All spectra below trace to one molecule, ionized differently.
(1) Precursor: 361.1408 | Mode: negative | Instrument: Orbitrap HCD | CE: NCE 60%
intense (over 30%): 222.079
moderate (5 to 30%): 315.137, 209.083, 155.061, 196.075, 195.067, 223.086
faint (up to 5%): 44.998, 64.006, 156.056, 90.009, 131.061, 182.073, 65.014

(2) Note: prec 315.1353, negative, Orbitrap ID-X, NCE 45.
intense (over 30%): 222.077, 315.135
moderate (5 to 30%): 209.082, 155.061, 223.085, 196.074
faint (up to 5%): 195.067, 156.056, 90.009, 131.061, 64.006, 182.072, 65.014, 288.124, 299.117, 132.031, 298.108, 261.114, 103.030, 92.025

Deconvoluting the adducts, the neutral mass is 316.1426 from 361.1408 as [M+HCOO]-, 316.1426 from 315.1353 as [M-H]-.
Formula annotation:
C18H16N6
Assign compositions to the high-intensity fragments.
from the [M+HCOO]- precursor, 315.137 C18H15N6-; 222.079 C12H8N5-; 209.083 C12H9N4-; 196.075 C11H8N4-; 195.067 C11H7N4-
Give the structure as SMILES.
Cc1cccc(-n2ncc3c(NCc4cccnc4)ncnc32)c1
